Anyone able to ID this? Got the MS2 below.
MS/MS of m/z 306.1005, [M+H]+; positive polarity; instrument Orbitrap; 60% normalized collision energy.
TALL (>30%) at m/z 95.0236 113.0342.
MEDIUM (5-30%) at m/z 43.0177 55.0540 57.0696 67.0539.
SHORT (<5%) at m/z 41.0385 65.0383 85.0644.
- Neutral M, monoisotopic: 305.0931
- Which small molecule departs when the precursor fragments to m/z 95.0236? C11H14ClNO
- Top-ranked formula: C15H16ClN3O2
- What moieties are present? amide, benzene ring, pyrazole, aryl chloride
- Identify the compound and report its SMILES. O=C(Nc1cccc(Cl)c1)c1ccnn1C1CCOCC1
